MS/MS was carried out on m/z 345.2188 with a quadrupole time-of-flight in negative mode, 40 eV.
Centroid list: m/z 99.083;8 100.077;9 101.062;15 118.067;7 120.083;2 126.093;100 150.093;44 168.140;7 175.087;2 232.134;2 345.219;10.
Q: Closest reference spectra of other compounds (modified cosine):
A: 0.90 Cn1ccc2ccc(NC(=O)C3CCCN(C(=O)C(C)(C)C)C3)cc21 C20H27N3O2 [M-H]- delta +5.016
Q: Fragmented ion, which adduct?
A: [M-H]-
Q: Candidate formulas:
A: C20H30N2O3 (+1.3 ppm), C19H35ClO3 (-4.0 ppm), C14H31N6O2P (+4.2 ppm), C18H27FN6 (-5.9 ppm); 19 CHNOPSFCl formulas within 10 ppm
Q: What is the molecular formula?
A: C20H30N2O3
Q: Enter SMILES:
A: C1CC(C(=O)Nc2cccc(C(C)OC)c2)CN(C(=O)C(C)(C)C)C1
Q: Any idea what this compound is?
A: 1-(2,2-dimethylpropanoyl)-N-[3-(1-methoxyethyl)phenyl]piperidine-3-carboxamide
